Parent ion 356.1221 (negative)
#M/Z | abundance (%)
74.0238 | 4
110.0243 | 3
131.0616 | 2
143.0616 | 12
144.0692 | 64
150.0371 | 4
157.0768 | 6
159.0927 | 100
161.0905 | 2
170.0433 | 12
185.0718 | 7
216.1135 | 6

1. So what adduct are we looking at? [M-H]-
2. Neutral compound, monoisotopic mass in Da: 357.1300
3. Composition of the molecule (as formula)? C16H18F3N3O3
4. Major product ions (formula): 185.0718 C11H9N2O-; 170.0433 C5H7F3NO2-; 159.0927 C10H11N2-; 144.0692 C9H8N2-; 143.0616 C9H7N2-
5. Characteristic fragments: 74.0238 = glycinate
6. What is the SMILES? CCc1nc2ccccc2n1CC(=O)N(CCC(F)(F)F)CC(=O)O
7. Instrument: Bruker timsTOF Pro 2
8. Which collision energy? 40 eV
9. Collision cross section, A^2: 181.8
